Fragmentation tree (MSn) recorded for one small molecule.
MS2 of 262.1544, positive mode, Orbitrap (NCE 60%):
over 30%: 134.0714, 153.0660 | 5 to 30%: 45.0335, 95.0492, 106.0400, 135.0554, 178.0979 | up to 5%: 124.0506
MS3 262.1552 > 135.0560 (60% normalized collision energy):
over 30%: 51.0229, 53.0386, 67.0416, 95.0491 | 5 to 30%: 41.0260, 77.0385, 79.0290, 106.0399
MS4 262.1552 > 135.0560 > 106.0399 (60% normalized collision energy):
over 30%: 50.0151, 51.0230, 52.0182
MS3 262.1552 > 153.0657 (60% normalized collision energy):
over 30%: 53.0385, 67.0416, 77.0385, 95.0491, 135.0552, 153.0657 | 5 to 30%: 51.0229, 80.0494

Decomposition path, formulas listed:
C14H20N3O2+ -(C7H13NO)-> C7H7N2O+
Adduct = [M+H]+
Formula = C14H19N3O2
Smiles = O=C(c1n[nH]c2c1CCC2)N1CCOCC1C1CC1
